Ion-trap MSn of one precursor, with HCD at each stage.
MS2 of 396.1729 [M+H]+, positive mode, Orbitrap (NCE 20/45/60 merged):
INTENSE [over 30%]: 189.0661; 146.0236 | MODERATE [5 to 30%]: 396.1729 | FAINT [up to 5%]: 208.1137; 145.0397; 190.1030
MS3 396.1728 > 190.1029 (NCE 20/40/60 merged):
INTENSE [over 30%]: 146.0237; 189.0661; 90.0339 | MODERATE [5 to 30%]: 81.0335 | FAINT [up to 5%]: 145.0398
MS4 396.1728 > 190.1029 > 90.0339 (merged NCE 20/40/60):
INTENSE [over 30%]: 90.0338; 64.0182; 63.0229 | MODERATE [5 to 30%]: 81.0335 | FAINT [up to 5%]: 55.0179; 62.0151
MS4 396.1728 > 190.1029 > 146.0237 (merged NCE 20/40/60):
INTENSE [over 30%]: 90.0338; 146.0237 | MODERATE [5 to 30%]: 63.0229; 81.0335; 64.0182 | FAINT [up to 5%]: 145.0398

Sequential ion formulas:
C22H23FN3O3+ -(C10H10N2O3)-> C12H13FN+ -(C6H9F)-> C6H4N+
formula	C22H22FN3O3
name	Ketanserin
smiles	O=C(c1ccc(F)cc1)C1CCN(CCn2c(=O)[nH]c3ccccc3c2=O)CC1
